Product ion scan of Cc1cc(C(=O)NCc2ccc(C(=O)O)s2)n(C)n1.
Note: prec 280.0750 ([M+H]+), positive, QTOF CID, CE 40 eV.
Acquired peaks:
# m/z	abundance
85.011	5
97.011	17
97.077	33
109.077	3
113.006	45
123.056	16
138.067	3
140.083	17
141.001	100
152.083	8
Ion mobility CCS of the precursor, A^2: 170.2
